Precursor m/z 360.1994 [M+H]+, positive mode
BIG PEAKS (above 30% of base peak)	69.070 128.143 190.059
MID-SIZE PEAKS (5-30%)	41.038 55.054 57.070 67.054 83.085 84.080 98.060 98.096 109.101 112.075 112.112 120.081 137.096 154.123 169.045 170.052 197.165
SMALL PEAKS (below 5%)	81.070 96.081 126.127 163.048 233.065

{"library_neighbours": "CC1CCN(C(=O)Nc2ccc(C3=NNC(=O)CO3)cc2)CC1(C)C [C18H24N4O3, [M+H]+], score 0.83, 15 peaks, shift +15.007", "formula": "C16H24F3N5O", "precursor_ion": "C16H25F3N5O+", "smiles": "CC1(C)CCCN(C(=O)NCCNc2nccc(C(F)(F)F)n2)CC1", "instrument": "Orbitrap ID-X", "collision_energy": "60% (normalized)"}
